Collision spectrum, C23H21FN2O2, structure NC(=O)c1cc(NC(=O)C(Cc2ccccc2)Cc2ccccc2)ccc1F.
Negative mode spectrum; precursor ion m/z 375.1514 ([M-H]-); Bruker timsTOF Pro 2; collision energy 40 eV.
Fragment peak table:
30-100%: m/z 283.0900; 240.0834; 153.0470
5-30%: m/z 375.1532; 228.0824; 179.0262; 136.0207; 110.0410; 91.0555
0-5%: m/z 162.0361; 103.0552
CCS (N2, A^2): 196.9
